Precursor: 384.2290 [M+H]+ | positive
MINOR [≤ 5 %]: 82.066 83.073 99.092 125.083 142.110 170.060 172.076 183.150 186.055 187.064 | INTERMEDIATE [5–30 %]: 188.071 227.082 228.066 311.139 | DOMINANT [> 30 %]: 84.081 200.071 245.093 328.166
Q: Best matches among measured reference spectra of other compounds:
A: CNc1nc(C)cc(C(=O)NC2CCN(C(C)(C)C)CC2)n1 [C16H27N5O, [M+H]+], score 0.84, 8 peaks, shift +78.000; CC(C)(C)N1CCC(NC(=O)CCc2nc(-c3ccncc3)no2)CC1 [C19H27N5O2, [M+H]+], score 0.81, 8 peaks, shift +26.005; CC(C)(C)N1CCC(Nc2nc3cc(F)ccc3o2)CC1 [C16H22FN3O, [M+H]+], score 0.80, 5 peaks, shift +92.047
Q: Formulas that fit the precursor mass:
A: C19H30FN3O4 (-0.8 ppm), C20H34NO4P (-2.1 ppm), C22H29N3O3 (+2.2 ppm), C12H27F6N7 (-3.9 ppm), C19H31ClFN5 (-9.1 ppm); 48 CHNOPSFCl formulas within 10 ppm
Q: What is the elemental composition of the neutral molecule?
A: C22H29N3O3
Q: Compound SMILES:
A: CC(C)(C)N1CCC(NC(=O)COc2ccc(Oc3ccccn3)cc2)CC1
Q: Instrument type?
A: Bruker timsTOF Pro 2
Q: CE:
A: 40 eV
Q: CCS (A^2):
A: 193.8
